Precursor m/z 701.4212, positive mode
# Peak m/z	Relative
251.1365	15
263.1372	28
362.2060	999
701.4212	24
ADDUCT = [2M+Na]+
NEUTRAL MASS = 339.2158
FORMULA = C17H29N3O4
FRAGMENTS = 362.2060 C17H29N3NaO4+
GROUPS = carboxylic acid, amide, urea, piperidine
SMILES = CC(C)CNC(=O)N1CCCC(C(=O)N2CCC(C(=O)O)CC2)C1
INSTRUMENT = Bruker timsTOF Pro 2
COLLISION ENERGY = 20/40/60 eV combined
CCS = 254.1
